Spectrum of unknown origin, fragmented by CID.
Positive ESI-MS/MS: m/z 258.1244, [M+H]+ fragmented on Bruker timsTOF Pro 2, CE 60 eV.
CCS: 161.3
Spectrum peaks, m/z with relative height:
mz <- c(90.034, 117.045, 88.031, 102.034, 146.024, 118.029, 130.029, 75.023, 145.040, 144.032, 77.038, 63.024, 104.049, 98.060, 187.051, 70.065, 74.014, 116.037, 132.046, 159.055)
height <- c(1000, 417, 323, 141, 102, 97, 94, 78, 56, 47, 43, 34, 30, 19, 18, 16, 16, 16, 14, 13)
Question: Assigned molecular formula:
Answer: C14H15N3O2
Question: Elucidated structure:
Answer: o1nc(-c2cccc(C(=O)N3CCCC3)c2)nc1C
